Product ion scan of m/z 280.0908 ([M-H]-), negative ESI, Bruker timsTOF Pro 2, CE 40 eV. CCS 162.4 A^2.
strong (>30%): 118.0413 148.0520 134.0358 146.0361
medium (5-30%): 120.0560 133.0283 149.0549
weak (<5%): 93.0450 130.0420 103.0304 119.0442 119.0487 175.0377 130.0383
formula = C13H13F2N3O2
smiles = O=C1CN(C(=O)CC2CC(F)(F)C2)c2ccncc2N1
name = 1-[2-(3,3-difluorocyclobutyl)acetyl]-1H,2H,3H,4H-pyrido[3,4-b]pyrazin-3-one
